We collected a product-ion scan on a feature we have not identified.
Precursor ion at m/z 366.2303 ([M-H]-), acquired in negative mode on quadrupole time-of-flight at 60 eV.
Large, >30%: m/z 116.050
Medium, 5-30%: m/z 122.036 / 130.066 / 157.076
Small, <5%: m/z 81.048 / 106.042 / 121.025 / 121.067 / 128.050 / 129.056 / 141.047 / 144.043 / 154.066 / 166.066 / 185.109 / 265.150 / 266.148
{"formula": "C21H29N5O", "groups": "aniline nitrogen; urea; benzene ring; pyrazole", "smiles": "CCC(C)n1ncc(NC(=O)N2CCCN3c4ccccc4CC3C2)c1C", "name": "N-[1-(butan-2-yl)-5-methyl-1H-pyrazol-4-yl]-1H,2H,3H,4H,5H,11H,11aH-[1,4]diazepino[1,2-a]indole-2-carboxamide"}
